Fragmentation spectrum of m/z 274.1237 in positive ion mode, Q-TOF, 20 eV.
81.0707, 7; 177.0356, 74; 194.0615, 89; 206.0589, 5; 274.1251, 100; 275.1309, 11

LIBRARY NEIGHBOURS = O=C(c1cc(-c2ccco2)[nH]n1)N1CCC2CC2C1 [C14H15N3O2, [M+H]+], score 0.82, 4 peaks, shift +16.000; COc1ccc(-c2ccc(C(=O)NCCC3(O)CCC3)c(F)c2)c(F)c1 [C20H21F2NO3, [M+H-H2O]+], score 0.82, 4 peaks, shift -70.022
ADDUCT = [M+H-NH3]+
CANDIDATE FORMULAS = C16H19FN2O2 (-0.3 ppm), C7H21F2N6O2P (-0.7 ppm), C11H20ClFN6 (+2.7 ppm), C11H22F4N2S (-3.5 ppm), C8H20F2N4O5 (+9.6 ppm); 21 CHNOPSFCl formulas within 10 ppm
FORMULA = C16H19FN2O2
FRAGMENTS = 194.0615 C10H9FNO2+, 177.0356 C10H6FO2+, 81.0707 C6H9+
NAME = N-[1-(aminomethyl)cyclopentyl]-7-fluoro-4-methyl-1-benzofuran-2-carboxamide
SMILES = Cc1ccc(F)c2oc(C(=O)NC3(CN)CCCC3)cc12
